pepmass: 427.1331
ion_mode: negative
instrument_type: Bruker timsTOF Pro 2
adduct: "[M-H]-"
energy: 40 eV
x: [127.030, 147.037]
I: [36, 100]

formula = C22H22ClFN4O2
smiles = O=C(NC1CCN(CCOc2ccc(Cl)cc2)CC1)c1cc2nccnc2cc1F
